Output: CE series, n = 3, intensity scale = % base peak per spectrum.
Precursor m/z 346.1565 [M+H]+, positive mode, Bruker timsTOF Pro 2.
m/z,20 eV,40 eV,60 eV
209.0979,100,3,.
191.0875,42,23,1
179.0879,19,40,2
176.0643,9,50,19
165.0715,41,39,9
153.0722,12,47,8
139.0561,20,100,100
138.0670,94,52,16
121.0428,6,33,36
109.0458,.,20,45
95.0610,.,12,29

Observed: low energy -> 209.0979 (C12H14FO2+) base peak; high energy -> 139.0561 (C8H8FO+) base peak.
Fragments: 209.0979 C12H14FO2+, 191.0875 C12H12FO+, 179.0879 C11H12FO+, 165.0715 C10H10FO+, 153.0722 C9H10FO+, 139.0561 C8H8FO+, 109.0458 C7H6F+
Formula: C18H20FN3O3
Smiles: COc1cccc(C2(NC(=O)c3ccc(C)nn3)CCOCC2)c1F
